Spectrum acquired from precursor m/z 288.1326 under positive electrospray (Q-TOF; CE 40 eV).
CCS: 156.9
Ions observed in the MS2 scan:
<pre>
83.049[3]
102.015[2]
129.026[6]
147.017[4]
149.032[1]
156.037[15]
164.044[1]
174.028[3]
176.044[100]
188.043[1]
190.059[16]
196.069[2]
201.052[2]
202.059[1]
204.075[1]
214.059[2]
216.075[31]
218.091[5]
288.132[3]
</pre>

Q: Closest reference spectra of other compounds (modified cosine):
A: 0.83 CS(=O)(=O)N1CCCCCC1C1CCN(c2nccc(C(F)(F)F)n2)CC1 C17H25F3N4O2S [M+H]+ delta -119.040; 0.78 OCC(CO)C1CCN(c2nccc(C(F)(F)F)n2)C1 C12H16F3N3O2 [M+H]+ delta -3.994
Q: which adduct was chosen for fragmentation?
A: [M+H]+
Q: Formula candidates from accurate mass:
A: C13H16F3N3O (+2.7 ppm), C11H21F3NO2P (-3.1 ppm), C11H21N5S2 (+5.2 ppm), C7H19ClFN7O2 (-6.8 ppm), C8H19F2N5O2S (+9.0 ppm); 27 CHNOPSFCl formulas within 10 ppm
Q: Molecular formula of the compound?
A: C13H16F3N3O
Q: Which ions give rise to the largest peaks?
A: 216.075 C9H9F3N3+; 190.059 C7H7F3N3+; 176.044 C6H5F3N3+
Q: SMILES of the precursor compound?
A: FC(F)(F)c1ccnc(N(CC2CCOC2)C2CC2)n1
